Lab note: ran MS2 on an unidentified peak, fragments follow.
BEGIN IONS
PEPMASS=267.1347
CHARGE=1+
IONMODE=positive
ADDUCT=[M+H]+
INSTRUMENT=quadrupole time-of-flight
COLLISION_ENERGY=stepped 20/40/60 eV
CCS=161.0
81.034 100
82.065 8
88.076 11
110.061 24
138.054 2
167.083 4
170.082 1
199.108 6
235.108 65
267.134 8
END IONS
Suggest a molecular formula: C13H18N2O4
SMILES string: COCCN1CC(C(=O)NCc2ccco2)CC1=O
